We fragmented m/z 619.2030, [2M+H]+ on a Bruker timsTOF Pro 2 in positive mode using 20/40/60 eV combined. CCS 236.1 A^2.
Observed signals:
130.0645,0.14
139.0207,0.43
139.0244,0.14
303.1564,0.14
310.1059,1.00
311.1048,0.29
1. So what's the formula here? C14H19N3OS2
2. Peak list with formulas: 310.1059 C14H20N3OS2+; 139.0207 C7H7OS+
3. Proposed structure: Cc1scc(C(=O)NCc2nnc(C(C)(C)C)s2)c1C
